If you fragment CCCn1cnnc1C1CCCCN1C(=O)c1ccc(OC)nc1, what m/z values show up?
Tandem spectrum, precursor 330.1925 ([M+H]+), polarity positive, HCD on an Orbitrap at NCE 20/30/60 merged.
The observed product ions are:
strong (>30%): 136.039
medium (5-30%): 95.012 100.062 108.044 112.087 121.065 126.078 219.113 247.119 248.114 330.192
weak (<5%): 70.040
